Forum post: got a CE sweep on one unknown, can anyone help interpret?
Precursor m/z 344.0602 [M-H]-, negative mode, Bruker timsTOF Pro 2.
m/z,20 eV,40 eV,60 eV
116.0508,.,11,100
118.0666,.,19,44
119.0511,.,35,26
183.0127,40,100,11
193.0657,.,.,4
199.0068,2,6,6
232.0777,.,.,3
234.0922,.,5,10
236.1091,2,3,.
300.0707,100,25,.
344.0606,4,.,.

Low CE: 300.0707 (C16H14NO3S-) most intense. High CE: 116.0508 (C8H6N-) most intense.
{"fragments": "300.0707 C16H14NO3S-, 183.0127 C8H7O3S-, 119.0511 C8H7O-, 118.0666 C8H8N-, 116.0508 C8H6N-", "formula": "C17H15NO5S", "smiles": "O=C(O)c1cccc2c1N(S(=O)(=O)c1ccc3c(c1)CCO3)CC2"}
